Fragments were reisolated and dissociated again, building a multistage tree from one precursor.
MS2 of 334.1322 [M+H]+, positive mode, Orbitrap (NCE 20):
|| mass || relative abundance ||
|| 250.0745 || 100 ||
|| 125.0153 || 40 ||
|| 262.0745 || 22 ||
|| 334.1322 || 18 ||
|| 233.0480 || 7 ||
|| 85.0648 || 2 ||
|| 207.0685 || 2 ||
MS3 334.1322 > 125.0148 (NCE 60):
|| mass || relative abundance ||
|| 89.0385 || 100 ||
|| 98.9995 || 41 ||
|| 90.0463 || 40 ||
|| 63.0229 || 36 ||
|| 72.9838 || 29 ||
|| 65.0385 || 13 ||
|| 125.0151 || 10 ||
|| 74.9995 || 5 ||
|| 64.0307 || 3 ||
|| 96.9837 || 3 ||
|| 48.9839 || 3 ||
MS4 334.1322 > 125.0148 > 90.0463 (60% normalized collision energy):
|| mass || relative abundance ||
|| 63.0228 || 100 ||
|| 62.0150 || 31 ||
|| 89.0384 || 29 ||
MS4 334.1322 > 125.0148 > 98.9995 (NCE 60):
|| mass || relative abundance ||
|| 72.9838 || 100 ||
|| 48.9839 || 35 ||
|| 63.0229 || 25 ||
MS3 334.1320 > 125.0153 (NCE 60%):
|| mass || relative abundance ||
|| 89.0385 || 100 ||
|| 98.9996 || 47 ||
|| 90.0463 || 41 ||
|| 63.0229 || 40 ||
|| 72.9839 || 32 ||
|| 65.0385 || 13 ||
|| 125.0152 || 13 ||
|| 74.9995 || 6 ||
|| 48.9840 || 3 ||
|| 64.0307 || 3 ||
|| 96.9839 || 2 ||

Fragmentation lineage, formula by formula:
C17H21ClN3O2+ -(C10H15N3O2)-> C7H6Cl+ -(Cl)-> C7H6+
C17H21ClN3O2+ -(C10H15N3O2)-> C7H6Cl+ -(C2H2)-> C5H4Cl+
{"formula": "C17H20ClN3O2", "smiles": "Cc1cc(C(=O)NCc2ccccc2Cl)n(C2CCOCC2)n1"}
